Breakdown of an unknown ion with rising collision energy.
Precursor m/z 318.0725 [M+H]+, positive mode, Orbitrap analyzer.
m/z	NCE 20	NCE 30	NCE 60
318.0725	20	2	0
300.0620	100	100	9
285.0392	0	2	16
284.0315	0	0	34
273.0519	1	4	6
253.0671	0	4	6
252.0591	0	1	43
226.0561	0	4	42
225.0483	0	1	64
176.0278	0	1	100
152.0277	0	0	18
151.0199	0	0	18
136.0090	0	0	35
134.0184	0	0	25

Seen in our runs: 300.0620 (C15H14N3S2+) tops the low-energy scan, 176.0278 (C8H6N3S+) tops the high-energy scan.
{"fragments": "300.0620 C15H14N3S2+, 285.0392 C14H11N3S2+, 284.0315 C14H10N3S2+, 252.0591 C14H10N3S+, 176.0278 C8H6N3S+, 152.0277 C6H6N3S+, 151.0199 C6H5N3S+, 136.0090 C6H4N2S+", "formula": "C15H15N3OS2", "smiles": "CSc1ccc(C(O)CNc2ncnc3ccsc23)cc1"}
